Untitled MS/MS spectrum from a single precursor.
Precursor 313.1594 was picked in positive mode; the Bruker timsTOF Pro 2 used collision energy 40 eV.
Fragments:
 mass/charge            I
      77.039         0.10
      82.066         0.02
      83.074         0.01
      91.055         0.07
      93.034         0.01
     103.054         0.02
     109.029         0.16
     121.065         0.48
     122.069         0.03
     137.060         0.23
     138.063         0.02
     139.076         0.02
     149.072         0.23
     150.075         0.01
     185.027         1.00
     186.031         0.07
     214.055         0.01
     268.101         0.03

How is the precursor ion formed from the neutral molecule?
[M+H]+
Assigned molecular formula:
C15H24N2O3S
Give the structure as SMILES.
CCOc1ccc(S(=O)(=O)N2CCCC(N(C)C)C2)cc1
